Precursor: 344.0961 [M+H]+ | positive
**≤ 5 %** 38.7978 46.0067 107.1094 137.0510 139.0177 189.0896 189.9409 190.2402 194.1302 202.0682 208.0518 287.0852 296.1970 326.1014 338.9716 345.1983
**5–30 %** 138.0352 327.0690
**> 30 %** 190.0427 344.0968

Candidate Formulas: C9H16F6N3O2P (+1.1 ppm), C16H11F2N5O2 (+2.2 ppm), C16H19F2NOS2 (+3.5 ppm), C11H18FNO10 (-7.7 ppm), C18H14FNO5 (+9.4 ppm); 86 CHNOPSFCl formulas within 10 ppm
Formula: C16H11F2N5O2
Precursor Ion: C16H12F2N5O2+
Fragments: 327.0690 C16H9F2N4O2+; 138.0352 C7H5FNO+; 137.0510 C7H6FN2+
Smiles: NC(=O)c1ccc(NC(=O)c2cnn(-c3ccc(F)cc3)n2)c(F)c1
Name: N-(4-carbamoyl-2-fluorophenyl)-2-(4-fluorophenyl)-2H-1,2,3-triazole-4-carboxamide
Instrument: Bruker timsTOF Pro 2
Collision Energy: 20 eV
Ccs: 249.9
